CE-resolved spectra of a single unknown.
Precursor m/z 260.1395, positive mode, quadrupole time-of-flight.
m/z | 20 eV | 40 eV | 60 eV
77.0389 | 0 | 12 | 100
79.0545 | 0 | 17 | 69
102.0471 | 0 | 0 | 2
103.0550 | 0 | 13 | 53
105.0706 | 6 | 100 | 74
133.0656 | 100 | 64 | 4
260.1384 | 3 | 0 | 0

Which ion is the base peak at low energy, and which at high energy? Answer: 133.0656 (C9H9O+) and 77.0389 (C6H5+), respectively.
ADDUCT: [M+H]+
FRAGMENTS: 133.0656 C9H9O+, 105.0706 C8H9+, 103.0550 C8H7+, 77.0389 C6H5+
FORMULA: C14H17N3O2
SMILES: Cc1cc(C)cc(C(=O)NCC(C)c2ncon2)c1
